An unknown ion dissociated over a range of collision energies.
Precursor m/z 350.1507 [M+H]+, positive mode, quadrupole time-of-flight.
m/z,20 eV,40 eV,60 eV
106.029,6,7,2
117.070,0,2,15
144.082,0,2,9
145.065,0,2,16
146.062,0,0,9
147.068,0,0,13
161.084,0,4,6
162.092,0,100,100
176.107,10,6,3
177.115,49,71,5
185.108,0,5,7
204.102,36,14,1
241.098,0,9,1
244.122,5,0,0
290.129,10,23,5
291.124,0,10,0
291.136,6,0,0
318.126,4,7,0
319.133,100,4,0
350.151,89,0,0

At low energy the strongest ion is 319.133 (C19H17N3O2+), but at high energy 162.092 (C10H12NO+) outgrows it.
fragments: 319.133 C19H17N3O2+, 290.129 C18H16N3O+, 204.102 C12H14NO2+, 177.115 C11H15NO+, 162.092 C10H12NO+, 147.068 C9H9NO+, 145.065 C10H9O+, 117.070 C9H9+
formula: C20H19N3O3
smiles: COc1ccc(C)c2c1N(C(=O)c1cc(-c3cccnc3)on1)CCC2
name: 8-methoxy-5-methyl-1-[5-(pyridin-3-yl)-1,2-oxazole-3-carbonyl]-1,2,3,4-tetrahydroquinoline
